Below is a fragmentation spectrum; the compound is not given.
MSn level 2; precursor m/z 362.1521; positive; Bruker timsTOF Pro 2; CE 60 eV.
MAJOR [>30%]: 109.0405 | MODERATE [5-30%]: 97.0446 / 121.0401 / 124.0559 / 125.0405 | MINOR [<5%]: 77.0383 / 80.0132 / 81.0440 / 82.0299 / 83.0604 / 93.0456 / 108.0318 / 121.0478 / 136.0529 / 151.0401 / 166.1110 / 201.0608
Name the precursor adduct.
[M+H]+
Assigned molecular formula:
C18H20FN3O4
Tentative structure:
Cc1c(C(=O)NC(C(=O)O)c2ccccc2F)cnn1C1CCOCC1
